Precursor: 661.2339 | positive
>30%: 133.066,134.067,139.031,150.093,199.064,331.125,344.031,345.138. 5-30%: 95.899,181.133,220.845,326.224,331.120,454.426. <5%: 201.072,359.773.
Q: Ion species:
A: [2M+H]+
Q: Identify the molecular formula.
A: C18H19ClN2O2
Q: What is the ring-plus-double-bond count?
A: 10
Q: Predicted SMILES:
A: Cc1cc(CNC(=O)NC2c3ccccc3CC2O)ccc1Cl
Q: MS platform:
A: Bruker timsTOF Pro 2
Q: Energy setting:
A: 40 eV
Q: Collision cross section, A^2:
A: 243.5
